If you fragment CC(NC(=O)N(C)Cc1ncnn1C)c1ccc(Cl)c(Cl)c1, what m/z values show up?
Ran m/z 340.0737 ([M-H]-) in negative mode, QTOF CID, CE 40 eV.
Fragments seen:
+++ [above 30% of base peak]: m/z 198.9597 / 144.9615 [C6H3Cl2-] / 82.0411 [C3H4N3-]
++ [5-30%]: m/z 213.9840 [C9H6Cl2NO-]
+ [below 5%]: m/z 178.0055 [C9H5ClNO-]
